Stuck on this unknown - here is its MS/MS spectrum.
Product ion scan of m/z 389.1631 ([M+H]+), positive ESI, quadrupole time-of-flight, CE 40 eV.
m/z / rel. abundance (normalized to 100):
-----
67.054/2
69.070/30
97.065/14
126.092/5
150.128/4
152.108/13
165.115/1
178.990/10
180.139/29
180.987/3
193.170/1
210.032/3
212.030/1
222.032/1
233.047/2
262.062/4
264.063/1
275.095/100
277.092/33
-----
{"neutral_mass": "388.1554", "precursor_ion": "C21H26ClN2O3+", "fragments": "275.095 C15H16ClN2O+; 180.139 C11H18NO+; 69.070 C5H9+", "formula": "C21H25ClN2O3", "rdbe": "10", "groups": "amide, benzene ring, pyrrolidine, furan, aryl chloride", "name": "7-chloro-N-methyl-N-{[1-(1-methylcyclobutanecarbonyl)pyrrolidin-2-yl]methyl}-1-benzofuran-2-carboxamide", "smiles": "CN(CC1CCCN1C(=O)C1(C)CCC1)C(=O)c1cc2cccc(Cl)c2o1"}
